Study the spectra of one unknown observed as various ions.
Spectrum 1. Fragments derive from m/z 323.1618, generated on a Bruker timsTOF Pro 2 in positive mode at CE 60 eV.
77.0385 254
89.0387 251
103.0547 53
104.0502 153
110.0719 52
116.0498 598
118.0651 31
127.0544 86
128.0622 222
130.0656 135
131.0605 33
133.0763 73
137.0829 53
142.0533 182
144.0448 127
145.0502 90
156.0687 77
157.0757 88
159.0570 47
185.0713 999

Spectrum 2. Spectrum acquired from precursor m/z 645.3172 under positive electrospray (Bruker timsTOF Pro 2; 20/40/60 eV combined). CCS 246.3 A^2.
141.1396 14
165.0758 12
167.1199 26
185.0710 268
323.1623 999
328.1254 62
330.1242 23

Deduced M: 322.1545 from 323.1618 as [M+H]+; 322.1550 from 645.3172 as [2M+H]+.
1. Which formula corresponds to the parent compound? C17H18N6O
2. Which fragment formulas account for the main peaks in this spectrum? from the [M+H]+ precursor, 185.0713 C11H9N2O+, 157.0757 C10H9N2+, 145.0502 C7H5N4+, 142.0533 C9H6N2+, 77.0385 C6H5+
3. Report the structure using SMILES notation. Cc1nn(-c2ccccc2)cc1C(=O)N1CCn2c(C)nnc2C1
